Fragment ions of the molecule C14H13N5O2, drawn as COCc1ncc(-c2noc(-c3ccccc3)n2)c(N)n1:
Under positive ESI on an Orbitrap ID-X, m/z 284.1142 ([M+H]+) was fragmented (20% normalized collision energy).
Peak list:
105.0331;12 270.0987;8 [C13H12N5O2+] 284.1143;100 [C14H14N5O2+]
